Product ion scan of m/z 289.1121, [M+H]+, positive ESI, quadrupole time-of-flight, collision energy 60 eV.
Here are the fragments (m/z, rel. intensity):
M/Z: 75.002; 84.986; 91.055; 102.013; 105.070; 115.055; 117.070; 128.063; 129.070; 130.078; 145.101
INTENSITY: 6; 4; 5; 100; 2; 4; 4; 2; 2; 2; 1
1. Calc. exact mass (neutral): 288.1045
2. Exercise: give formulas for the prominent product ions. 102.013 C2H4N3S+, 91.055 C7H7+, 84.986 C2HN2S+
3. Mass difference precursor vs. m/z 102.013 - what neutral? C12H13NO
4. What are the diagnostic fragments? 91.055 = benzyl/tropylium
5. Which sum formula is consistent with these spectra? C14H16N4OS
6. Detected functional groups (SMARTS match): urea, benzene ring
7. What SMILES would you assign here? N(C(=O)NCC1CCCc2ccccc21)c1nncs1
